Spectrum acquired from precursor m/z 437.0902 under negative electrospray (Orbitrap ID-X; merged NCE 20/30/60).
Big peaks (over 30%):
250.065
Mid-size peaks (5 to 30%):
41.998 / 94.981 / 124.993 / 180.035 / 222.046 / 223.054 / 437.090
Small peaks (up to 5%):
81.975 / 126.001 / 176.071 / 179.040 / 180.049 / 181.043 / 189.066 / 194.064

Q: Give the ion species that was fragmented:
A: [M-H]-
Q: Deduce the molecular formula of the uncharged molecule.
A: C19H17F3N4O3S
Q: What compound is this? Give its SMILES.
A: O=C(Cn1ncc2c(c1=O)N(CC1CC1)C(=O)CS2)Nc1ccccc1C(F)(F)F
